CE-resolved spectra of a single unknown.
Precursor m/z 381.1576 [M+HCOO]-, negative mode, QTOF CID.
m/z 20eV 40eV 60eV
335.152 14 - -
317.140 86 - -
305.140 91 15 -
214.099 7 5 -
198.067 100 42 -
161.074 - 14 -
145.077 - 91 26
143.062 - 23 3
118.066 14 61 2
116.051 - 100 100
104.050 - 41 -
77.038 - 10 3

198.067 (C11H8N3O-) is most intense at low collision energy but is overtaken by 116.051 (C8H6N-) at high collision energy.
Fragmentation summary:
335.152 C19H19N4O2-, 317.140 C19H17N4O-, 305.140 C18H17N4O-, 198.067 C11H8N3O-, 161.074 C9H9N2O-, 145.077 C9H9N2-, 143.062 C9H7N2-, 118.066 C8H8N-
Elemental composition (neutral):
C19H20N4O2
Annotation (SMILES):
c1ccc(C(CO)NC(=O)NCc2ccccc2-n2cccn2)cc1
